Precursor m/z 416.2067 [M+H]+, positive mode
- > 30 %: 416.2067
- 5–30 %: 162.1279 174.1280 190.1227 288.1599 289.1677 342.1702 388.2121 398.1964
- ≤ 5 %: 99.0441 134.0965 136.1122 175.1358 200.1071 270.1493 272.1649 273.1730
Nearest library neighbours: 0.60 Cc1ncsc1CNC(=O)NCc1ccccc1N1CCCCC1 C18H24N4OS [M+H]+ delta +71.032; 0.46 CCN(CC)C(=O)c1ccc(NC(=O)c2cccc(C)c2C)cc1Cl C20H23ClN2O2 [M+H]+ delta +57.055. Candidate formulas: C23H29NO6 (-0.2 ppm), C18H36Cl2FN3S (+0.8 ppm), C17H30N5O5P (+2.3 ppm); 42 CHNOPSFCl formulas within 5 ppm. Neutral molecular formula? C23H29NO6. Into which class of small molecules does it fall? Azepanes. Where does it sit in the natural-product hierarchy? Alkaloids; Ornithine alkaloids; Stemona alkaloids. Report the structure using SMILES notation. COC1=C(C)C(=O)OC12C(=O)C(C)=C1CCCCN3C(C4CC(C)C(=O)O4)CCC132. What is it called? Protostemotinine. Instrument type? Orbitrap ID-X, MSn scans merged into one pseudo-MS2. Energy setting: NCE 20/40/45/60 merged.
